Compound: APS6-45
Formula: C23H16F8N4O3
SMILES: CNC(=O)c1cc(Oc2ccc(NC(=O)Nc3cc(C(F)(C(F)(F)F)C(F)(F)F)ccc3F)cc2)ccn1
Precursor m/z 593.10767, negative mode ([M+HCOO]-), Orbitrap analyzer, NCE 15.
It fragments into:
Ion m/z	Relative
547.10016	55
527.09387	6
278.02084	100
